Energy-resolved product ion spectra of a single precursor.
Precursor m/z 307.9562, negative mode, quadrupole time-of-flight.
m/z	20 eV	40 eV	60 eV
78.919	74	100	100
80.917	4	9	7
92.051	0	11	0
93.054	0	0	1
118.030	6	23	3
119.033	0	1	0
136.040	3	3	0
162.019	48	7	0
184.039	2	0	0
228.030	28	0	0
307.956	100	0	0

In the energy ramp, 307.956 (C12H7BrNO4-) starts as the base peak and 78.919 (Br-) ends as it.
1. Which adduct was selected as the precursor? [M-H]-
2. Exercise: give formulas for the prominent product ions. 228.030 C12H6NO4-; 162.019 C8H4NO3-; 118.030 C7H4NO-; 92.051 C6H6N-; 78.919 Br-
3. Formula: C12H8BrNO4
4. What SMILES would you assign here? O=C(O)c1ccc(NC(=O)c2ccc(Br)o2)cc1
5. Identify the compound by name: 4-(5-bromofuran-2-amido)benzoic acid
